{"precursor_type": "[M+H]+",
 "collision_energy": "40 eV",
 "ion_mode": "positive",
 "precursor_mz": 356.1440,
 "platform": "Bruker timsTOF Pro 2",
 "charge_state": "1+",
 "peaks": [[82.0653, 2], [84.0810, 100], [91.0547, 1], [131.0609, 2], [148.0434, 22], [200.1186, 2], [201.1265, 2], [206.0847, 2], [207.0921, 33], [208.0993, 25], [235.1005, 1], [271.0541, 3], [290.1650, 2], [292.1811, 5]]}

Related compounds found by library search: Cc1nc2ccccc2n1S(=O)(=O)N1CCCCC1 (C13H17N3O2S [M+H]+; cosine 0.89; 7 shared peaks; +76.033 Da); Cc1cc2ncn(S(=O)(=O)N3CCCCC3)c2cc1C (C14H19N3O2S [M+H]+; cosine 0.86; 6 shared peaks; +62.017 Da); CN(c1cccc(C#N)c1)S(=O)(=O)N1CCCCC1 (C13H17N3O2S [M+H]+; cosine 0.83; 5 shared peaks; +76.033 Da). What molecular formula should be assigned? C19H21N3O2S. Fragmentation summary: 208.0993 C14H12N2+; 207.0921 C14H11N2+; 84.0810 C5H10N+. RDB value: 11. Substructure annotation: sulfonamide; benzene ring; piperidine; imidazole. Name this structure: 2-benzyl-1-(piperidine-1-sulfonyl)-1H-1,3-benzodiazole. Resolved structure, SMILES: n1c(Cc2ccccc2)n(S(=O)(=O)N2CCCCC2)c2ccccc12.
